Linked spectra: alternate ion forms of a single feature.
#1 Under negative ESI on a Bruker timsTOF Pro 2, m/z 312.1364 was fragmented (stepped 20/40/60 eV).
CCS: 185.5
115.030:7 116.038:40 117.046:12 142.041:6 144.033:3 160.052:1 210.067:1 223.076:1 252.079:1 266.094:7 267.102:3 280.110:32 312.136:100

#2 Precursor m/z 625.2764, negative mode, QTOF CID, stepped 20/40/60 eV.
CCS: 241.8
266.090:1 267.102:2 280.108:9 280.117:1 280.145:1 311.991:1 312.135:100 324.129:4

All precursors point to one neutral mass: 313.1437 from 312.1364 as [M-H]-, 313.1418 from 625.2764 as [2M-H]-.
formula	C17H19N3O3
fragments	from the [2M-H]- precursor, 312.135 C17H18N3O3-, 280.108 C16H14N3O2-
smiles	CCc1ccc(C(COC)NC(=O)c2ccc3[nH]cnc3c2)o1
